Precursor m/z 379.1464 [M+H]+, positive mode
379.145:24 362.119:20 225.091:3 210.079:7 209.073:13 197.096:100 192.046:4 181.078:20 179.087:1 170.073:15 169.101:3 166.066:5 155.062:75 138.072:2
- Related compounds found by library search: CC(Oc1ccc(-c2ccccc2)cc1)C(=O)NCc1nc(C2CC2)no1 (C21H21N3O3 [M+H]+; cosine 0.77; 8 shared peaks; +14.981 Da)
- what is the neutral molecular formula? C22H19FN2O3
- MS2 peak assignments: 362.119 C22H17FNO3+; 197.096 C14H13O+; 181.078 C9H10FN2O+; 170.073 C12H10O+; 155.062 C7H8FN2O+
- What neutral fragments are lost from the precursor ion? H3N (ammonia) to 362.119
- Identify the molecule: 5-(2-{[1,1'-biphenyl]-4-yloxy}propanamido)-2-fluorobenzamide
- Suggested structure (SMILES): CC(Oc1ccc(-c2ccccc2)cc1)C(=O)Nc1ccc(F)c(C(N)=O)c1
- MS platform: Bruker timsTOF Pro 2
- Which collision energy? 20 eV
- Collision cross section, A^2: 200.4
